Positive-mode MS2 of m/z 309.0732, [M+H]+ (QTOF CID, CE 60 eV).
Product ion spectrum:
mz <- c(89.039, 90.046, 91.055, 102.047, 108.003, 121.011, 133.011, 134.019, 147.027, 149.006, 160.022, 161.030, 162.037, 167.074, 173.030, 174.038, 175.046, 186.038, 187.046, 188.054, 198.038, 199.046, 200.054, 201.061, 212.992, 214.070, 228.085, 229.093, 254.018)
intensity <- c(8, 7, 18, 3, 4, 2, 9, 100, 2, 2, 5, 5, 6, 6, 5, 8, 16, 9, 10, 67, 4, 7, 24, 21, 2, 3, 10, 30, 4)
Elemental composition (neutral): C14H16N2O2S2. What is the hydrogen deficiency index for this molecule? 8. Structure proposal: NS(=O)(=O)c1ccc(-c2csc(C3CCCC3)n2)cc1.
